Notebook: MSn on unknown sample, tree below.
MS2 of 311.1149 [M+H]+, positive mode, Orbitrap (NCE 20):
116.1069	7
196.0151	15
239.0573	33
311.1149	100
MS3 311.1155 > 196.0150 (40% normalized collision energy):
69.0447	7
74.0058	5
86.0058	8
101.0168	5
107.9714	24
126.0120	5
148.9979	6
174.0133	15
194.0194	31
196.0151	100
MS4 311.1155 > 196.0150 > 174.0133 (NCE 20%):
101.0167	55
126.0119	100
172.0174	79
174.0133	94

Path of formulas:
C11H18F3N4OS+ -(C6H13NO)-> C5H5F3N3S+
Formula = C11H17F3N4OS
Smiles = CC1(C)CN(CCNc2nc(C(F)(F)F)ns2)CCO1
